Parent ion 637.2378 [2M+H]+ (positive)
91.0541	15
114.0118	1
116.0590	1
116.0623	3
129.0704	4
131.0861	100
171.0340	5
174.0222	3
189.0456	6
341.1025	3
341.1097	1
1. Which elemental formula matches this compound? C15H18N4O2S
2. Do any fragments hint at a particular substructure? 91.0541 = benzyl/tropylium
3. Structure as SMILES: CS(=O)c1nncn1CC(=O)NC(c1ccccc1)C1CC1
4. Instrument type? Bruker timsTOF Pro 2
5. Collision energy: 60 eV
6. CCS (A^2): 241.3
